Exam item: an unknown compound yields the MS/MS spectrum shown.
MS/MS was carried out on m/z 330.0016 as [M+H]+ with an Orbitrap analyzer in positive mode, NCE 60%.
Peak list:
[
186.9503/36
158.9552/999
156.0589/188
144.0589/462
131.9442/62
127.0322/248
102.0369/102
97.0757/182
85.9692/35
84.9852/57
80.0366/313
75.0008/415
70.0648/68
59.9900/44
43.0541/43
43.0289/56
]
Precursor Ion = C10H13BrN5OS+
Formula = C10H12BrN5OS
Groups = amide, pyrazole, aryl bromide
Smiles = CC(C)c1nnc(NC(=O)Cn2cc(Br)cn2)s1
